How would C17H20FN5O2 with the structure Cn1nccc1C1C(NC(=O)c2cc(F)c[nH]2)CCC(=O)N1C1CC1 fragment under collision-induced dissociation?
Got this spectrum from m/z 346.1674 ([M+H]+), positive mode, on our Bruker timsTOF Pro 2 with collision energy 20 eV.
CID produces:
Faint, below 5%	271.100 [C14H12FN4O+], 204.077 [C10H10N3O2+], 150.103 [C8H12N3+]
Moderate, 5-30%	346.168 [C17H21FN5O2+], 289.109 [C14H14FN4O2+], 218.129 [C12H16N3O+], 217.145 [C12H17N4+], 112.019 [C5H3FNO+]
Intense, above 30% of base peak	235.156 [C12H19N4O+], 178.098 [C9H12N3O+]
